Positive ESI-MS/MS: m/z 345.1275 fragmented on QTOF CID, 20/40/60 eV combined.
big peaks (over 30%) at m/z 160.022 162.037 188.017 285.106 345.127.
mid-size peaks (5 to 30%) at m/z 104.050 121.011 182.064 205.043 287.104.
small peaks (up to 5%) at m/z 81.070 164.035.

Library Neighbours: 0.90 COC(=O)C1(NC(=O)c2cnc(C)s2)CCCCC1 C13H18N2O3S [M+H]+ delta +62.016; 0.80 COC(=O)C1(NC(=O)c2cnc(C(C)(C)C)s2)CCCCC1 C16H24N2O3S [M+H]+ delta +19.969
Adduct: [M+H]+
Formula: C18H20N2O3S
Precursor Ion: C18H21N2O3S+
Name: methyl 1-(2-phenyl-1,3-thiazole-5-amido)cyclohexane-1-carboxylate
Smiles: c1cccc(-c2ncc(C(=O)NC3(C(=O)OC)CCCCC3)s2)c1
